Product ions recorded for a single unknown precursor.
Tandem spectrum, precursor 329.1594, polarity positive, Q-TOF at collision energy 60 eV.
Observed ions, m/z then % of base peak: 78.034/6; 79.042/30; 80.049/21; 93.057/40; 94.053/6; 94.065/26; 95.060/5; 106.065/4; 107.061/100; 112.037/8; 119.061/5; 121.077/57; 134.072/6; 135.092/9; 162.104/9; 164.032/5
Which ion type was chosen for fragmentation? [M+H]+. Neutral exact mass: 328.1511. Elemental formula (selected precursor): C15H20F3N4O+. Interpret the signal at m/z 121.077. C7H9N2+. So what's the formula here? C15H19F3N4O. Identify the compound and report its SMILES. O=C1C(N2CCN(c3ccncc3)CC2)CCN1CC(F)(F)F.
